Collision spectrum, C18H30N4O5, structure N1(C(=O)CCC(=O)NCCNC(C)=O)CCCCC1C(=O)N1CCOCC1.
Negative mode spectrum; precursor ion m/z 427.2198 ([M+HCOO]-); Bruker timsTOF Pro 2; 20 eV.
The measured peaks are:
mass/charge = 183.0776; 294.1472; 381.2150; 427.2217
I = 15; 100; 14; 16
ion = C8H11N2O3-; C14H20N3O4-; C18H29N4O5-; -
Collision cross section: 199.0
